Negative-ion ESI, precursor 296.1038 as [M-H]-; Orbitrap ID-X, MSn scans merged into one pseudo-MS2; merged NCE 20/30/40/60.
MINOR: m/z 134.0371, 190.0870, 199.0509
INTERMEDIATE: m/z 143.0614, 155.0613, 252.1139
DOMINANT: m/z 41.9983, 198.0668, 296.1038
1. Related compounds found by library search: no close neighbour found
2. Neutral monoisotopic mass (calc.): 297.1113
3. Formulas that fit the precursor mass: C8H16F5N3O3 (-0.4 ppm), C16H15N3O3 (-0.9 ppm), C12H19F3NO2P (+1.8 ppm), C8H17ClFN7O2 (-1.9 ppm), C10H16N7O2P (+2.6 ppm); 17 CHNOPSFCl formulas within 5 ppm
4. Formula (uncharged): C16H15N3O3
5. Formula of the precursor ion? C16H14N3O3-
6. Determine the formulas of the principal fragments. 252.1139 C15H14N3O-, 198.0668 C11H8N3O-, 155.0613 C10H7N2-, 143.0614 C9H7N2-, 41.9983 CNO-
7. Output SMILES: O=C(NCC1(C(=O)O)CC1)c1ccc(-c2ccccn2)nc1
